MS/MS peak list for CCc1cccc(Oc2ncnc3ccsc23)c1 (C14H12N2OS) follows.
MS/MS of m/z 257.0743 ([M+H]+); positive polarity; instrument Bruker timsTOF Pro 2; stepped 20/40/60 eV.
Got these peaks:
DOMINANT, above 30% of base peak:
126.0012; 257.0749 [C14H13N2OS+]
INTERMEDIATE, 5-30%:
70.9949; 77.0385 [C6H5+]; 79.0543 [C6H7+]; 98.0060; 103.0542 [C8H7+]; 105.0700 [C8H9+]; 153.0125 [C6H5N2OS+]
MINOR, below 5%:
132.0810
Collision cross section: 160.2
